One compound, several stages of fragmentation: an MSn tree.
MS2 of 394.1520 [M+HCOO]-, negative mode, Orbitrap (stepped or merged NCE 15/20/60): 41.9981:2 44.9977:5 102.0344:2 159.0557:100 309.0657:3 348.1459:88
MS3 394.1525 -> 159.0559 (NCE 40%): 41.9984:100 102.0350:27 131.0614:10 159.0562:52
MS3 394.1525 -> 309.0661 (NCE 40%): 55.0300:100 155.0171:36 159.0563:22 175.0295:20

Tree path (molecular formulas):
C20H20N5O4- -(C11H13N3O3)-> C9H7N2O-
1. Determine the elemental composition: C19H19N5O2
2. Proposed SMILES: O=C(Cc1n[nH]c(=O)c2ccccc12)NC1CCN(c2ccccn2)C1
